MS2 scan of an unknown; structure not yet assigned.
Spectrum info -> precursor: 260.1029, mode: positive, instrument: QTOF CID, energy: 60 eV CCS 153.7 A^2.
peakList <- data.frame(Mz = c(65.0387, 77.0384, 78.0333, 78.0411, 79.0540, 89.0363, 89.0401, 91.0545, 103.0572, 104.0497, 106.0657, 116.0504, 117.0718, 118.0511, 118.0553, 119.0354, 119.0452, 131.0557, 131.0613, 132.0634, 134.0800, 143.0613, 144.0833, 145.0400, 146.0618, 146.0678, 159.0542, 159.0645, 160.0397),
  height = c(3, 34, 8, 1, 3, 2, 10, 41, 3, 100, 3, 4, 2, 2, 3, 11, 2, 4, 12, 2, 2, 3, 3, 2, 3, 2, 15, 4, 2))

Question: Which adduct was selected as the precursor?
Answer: [M+H]+
Question: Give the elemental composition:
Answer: C13H13N3O3
Question: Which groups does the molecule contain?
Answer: carbamate, benzene ring
Question: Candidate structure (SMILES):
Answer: O1C(=O)NC(c2nc(-c3ccc(C)cc3)no2)C1C
